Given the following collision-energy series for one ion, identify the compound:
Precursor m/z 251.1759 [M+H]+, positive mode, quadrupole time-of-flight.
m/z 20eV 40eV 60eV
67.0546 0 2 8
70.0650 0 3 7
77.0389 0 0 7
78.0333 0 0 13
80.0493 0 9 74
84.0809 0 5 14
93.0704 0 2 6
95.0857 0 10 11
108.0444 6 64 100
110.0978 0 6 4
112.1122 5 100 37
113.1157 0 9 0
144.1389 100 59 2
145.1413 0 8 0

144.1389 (C8H18NO+) rules the low-energy spectrum, and 108.0444 (C6H6NO+) rules the high-energy one.
Base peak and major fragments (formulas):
144.1389 C8H18NO+, 112.1122 C7H14N+, 108.0444 C6H6NO+, 95.0857 C7H11+, 84.0809 C5H10N+, 80.0493 C5H6N+, 78.0333 C5H4N+
Neutral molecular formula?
C14H22N2O2
Candidate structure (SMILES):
COCC1CCCCN(C(=O)c2[nH]ccc2C)C1
Q: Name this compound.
3-(methoxymethyl)-1-(3-methyl-1H-pyrrole-2-carbonyl)azepane
